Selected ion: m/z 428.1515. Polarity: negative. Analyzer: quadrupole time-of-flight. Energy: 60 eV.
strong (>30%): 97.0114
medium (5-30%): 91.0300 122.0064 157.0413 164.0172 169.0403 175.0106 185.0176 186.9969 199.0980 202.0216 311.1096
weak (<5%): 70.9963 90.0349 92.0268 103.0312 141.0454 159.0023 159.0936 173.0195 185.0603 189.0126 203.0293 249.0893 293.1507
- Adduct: [M+HCOO]-
- Anyone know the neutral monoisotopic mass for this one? 383.1528
- Which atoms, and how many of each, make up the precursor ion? C19H22N7O3S-
- Product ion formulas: 164.0172 C8H6NOS-, 122.0064 C6H4NS-, 97.0114 C5H5S-
- From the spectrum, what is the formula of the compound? C18H21N7OS
- Substructure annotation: amide, pyrrolidine, thiophene
- Give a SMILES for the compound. Cc1cscc1C(=O)NCC12CCCC1CN(c1ccc3nnnn3n1)C2
